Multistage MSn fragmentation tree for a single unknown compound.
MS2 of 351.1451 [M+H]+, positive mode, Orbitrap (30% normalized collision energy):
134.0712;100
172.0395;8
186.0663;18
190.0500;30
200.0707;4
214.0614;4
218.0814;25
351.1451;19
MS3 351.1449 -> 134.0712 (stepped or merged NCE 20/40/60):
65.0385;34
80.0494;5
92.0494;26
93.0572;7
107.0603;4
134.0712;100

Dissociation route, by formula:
C19H19N4O3+ -(C12H11NO3)-> C7H8N3+
Question: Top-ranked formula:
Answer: C19H18N4O3
Question: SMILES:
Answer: CCOc1ccccc1NC(=O)C1CC(=O)n2c(nc3ccccc32)N1
